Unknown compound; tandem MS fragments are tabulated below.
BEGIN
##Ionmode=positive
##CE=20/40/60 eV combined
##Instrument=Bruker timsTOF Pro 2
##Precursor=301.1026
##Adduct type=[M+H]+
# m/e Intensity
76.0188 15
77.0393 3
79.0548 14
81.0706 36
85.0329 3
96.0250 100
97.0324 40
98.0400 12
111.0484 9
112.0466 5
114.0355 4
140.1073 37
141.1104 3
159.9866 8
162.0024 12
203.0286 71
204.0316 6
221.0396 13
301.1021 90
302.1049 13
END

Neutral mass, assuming [M+H]+: 301.1026 - 1.0073 = 300.0953 Da.
Accurate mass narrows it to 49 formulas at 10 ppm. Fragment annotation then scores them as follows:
C11H11F3N6O +2.3 ppm, 91%
C13H17FN2O3S +3.1 ppm, 94%
C7H18FN6O2PS +6.5 ppm, 91%
C16H16N2O2S +6.9 ppm, 90%
A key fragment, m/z 159.9866, matches C5H3FNO2S+ derived from C13H17FN2O3S and has no counterpart in C11H11F3N6O.
On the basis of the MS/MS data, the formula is C13H17FN2O3S (+3.1 ppm; 6 rings and double bonds).
Fragment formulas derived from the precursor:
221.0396 C7H10FN2O3S+, loss of C6H8
203.0286 C7H8FN2O2S+, loss of C6H10O
140.1073 C8H14NO+, loss of C5H4FNO2S
96.0250 C5H3FN+, loss of C8H15NO3S
81.0706 C6H9+, loss of C7H9FN2O3S
It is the C13H17FN2O3S compound drawn as O=S(=O)(c1cncc(F)c1)N1CCOCC12CCCC2.
